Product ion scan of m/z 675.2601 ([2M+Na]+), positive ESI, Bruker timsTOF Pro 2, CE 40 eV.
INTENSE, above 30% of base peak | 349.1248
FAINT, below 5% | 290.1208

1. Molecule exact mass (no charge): 326.1354
2. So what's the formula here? C15H17F3N4O
3. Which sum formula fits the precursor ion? C30H34F6N8NaO2+
